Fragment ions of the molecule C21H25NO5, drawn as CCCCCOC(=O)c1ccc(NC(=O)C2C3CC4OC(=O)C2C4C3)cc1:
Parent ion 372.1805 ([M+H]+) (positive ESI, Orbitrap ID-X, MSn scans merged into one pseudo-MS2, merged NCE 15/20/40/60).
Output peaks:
intense [above 30% of base peak] at m/z 91.0539 [C7H7+]	93.0696 [C7H9+]	94.0649 [C6H8N+]	120.0442 [C7H6NO+]	138.0549 [C7H8NO2+]	183.0652	208.1333 [C12H18NO2+]	302.1026 [C16H16NO5+].
